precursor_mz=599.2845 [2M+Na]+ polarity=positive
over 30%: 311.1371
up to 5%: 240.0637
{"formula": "C16H20N2O3", "groups": "amide, benzene ring, pyrrolidine", "smiles": "O=C(Nc1ccccc1C(=O)N1CCCC1)C1CCCO1", "instrument": "Bruker timsTOF Pro 2", "collision_energy": "40 eV", "ccs": "242.4"}
